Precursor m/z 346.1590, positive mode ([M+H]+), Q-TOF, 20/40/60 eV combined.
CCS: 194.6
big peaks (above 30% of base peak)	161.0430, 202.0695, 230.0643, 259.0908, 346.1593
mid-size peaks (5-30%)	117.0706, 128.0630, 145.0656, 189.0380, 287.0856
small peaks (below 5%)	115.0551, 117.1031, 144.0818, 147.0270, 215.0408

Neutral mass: 345.1511
Formula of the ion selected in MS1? C18H24N3O2S+
Top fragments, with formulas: 259.0908 C14H15N2OS+; 230.0643 C13H12NOS+; 202.0695 C12H12NS+
Fragment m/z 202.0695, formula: C12H12NS+
m/z 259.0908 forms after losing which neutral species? C4H9NO
Empirical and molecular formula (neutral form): C18H23N3O2S
Rings/DBs: 9
Which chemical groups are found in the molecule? amide, benzene ring, thiazole
Any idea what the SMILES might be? Cc1ccc(-c2nc(C)sc2CC(=O)NCC(=O)NC(C)C)cc1
